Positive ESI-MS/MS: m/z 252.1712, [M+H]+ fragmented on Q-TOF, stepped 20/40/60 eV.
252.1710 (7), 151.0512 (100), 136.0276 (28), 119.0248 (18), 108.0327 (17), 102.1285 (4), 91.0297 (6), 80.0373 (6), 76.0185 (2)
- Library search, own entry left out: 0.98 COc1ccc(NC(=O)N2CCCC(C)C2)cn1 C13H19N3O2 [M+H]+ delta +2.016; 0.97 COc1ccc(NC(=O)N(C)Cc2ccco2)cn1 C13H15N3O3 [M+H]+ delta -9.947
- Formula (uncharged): C13H21N3O2
- Proposed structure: CCC(CC)N(C)C(=O)Nc1ccc(OC)nc1
